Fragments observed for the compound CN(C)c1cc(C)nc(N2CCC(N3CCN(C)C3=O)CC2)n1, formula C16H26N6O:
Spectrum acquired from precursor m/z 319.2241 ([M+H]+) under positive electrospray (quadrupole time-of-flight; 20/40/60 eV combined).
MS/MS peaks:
m/z: 319.226,165.115,219.161,191.130,136.088,107.061,95.062,139.088,109.077
Abundance: 100,52,29,14,11,3,3,3,2
